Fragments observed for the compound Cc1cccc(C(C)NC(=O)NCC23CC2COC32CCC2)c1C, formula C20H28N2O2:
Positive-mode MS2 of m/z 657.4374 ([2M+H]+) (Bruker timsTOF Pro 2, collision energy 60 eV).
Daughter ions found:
[133.1022,1000] = C10H13+
[136.1130,366] = C9H14N+
[119.0864,245] = C9H11+
[154.1240,138] = C9H16NO+
[91.0550,111] = C7H7+
[197.1298,105] = C10H17N2O2+
[125.0970,95] = C8H13O+
[137.0971,86] = C9H13O+
[107.0866,77] = C8H11+
[93.0707,51] = C7H9+
[108.0820,48] = C7H10N+
[95.0860,47] = C7H11+
[109.1021,42] = C8H13+
[179.1187,41] = C10H15N2O+
[124.1125,39] = C8H14N+
[329.2221,35] = C20H29N2O2+
[79.0544,27] = C6H7+
[131.0872,25] = C10H11+
[105.0713,25] = C8H9+
[67.0544,24] = C5H7+
